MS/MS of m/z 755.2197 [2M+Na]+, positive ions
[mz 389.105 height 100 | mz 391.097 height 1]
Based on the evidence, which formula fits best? C19H18N4O2S
Instrument: Bruker timsTOF Pro 2
Which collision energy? 20 eV
Collision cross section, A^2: 273.5
